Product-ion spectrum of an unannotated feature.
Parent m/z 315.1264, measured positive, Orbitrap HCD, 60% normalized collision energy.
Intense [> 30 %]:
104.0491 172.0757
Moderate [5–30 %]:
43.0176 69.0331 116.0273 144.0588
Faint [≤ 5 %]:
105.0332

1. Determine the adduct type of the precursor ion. [M+H]+
2. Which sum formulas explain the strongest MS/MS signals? 172.0757 C11H10NO+; 144.0588 C5H10N3S+; 116.0273 C3H6N3S+
3. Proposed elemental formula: C16H18N4OS
4. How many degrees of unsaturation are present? 10
5. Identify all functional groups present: thioether; benzene ring
6. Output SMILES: CCn1c(C)nnc1SCc1nc(-c2ccccc2)oc1C
